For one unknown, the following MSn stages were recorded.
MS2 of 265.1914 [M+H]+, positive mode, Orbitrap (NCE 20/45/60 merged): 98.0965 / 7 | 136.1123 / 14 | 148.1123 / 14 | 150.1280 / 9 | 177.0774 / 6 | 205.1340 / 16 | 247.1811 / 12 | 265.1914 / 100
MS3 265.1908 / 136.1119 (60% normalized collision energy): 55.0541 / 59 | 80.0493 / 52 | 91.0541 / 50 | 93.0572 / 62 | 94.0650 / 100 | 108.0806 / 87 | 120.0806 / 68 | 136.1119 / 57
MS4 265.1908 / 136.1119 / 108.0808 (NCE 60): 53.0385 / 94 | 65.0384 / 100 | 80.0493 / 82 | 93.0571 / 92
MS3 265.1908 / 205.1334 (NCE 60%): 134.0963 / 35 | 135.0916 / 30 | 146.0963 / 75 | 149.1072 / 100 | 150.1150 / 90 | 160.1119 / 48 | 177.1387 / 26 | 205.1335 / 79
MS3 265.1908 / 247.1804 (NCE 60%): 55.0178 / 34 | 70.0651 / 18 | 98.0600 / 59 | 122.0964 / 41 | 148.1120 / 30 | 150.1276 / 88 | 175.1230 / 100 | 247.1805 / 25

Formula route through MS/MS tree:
C15H25N2O2+, minus C6H11NO2 gives C9H14N+, minus C2H4 gives C7H10N+
C15H25N2O2+, minus C3H8O gives C12H17N2O+
C15H25N2O2+, minus H2O gives C15H23N2O+
What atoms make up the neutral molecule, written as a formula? C15H24N2O2
Can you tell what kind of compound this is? Matrine alkaloids
NP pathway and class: Alkaloids; Lysine alkaloids
Identify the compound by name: Oxymatrine
Putative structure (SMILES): O=C1CCCC2C3CCC[N+]4([O-])CCCC(CN12)C34
